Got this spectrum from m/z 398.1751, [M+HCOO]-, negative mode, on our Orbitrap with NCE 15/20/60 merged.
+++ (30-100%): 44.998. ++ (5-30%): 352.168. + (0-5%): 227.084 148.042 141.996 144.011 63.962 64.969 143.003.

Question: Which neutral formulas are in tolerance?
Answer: C16H29ClFNO4 (0.0 ppm), C15H29F2N3S2 (-0.6 ppm), C17H27N3O3S (-1.2 ppm), C18H20FN7 (+1.3 ppm), C25H23NO (-3.0 ppm); 20 CHNOPSFCl formulas within 5 ppm
Question: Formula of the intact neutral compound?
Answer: C17H27N3O3S
Question: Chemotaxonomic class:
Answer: Carboxylic acid derivatives
Question: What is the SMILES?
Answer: Cn1cc(S(=O)(=O)N2CCCCC2)cc1C(=O)NC1CCCCC1
